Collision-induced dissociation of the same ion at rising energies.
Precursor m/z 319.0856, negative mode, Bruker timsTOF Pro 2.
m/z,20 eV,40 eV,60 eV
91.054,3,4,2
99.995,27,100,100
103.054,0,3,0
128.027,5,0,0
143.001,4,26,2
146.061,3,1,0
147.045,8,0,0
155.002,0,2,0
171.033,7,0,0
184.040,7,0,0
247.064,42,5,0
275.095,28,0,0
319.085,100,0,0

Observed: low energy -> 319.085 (C16H16ClN2O3-) base peak; high energy -> 99.995 (C4H3ClN-) base peak.
Adduct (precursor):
[M-H]-
Candidate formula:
C16H17ClN2O3
Top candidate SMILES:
CCn1cc(Cl)cc1C(=O)NC(Cc1ccccc1)C(=O)O
